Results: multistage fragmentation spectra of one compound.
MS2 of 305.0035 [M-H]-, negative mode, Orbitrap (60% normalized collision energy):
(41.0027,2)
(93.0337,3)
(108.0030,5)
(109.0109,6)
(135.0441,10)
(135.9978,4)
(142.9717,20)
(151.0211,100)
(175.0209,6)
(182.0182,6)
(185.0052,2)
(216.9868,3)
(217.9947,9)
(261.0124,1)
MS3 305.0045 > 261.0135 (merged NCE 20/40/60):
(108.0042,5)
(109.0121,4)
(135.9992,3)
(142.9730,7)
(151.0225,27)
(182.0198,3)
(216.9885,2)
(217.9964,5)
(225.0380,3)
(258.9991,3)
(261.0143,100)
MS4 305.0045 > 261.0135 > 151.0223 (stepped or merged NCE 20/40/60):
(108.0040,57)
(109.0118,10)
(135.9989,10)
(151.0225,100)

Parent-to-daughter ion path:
C15H10ClO3S- -(CO2)-> C14H10ClOS- -(C6H3Cl)-> C8H7OS-
1. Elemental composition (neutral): C15H11ClO3S
2. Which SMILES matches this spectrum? CC(=O)c1ccc(Sc2ccc(Cl)cc2C(=O)O)cc1
